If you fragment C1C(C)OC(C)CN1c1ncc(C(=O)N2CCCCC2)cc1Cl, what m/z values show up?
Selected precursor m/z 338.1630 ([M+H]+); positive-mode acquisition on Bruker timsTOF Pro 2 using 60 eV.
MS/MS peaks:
m/e	rel. int.	Ion
84.082	0.31	C5H10N+
87.996	0.33
111.996	0.69	C5H3ClN+
128.025	1.00
131.061	0.49	C8H7N2+
152.014	0.38
155.002	0.89	C6H4ClN2O+
167.038	0.66	C8H8ClN2+
195.032	0.35	C9H8ClN2O+
197.049	0.82	C9H10ClN2O+
238.075	0.36	C11H13ClN3O+
CCS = 186.9
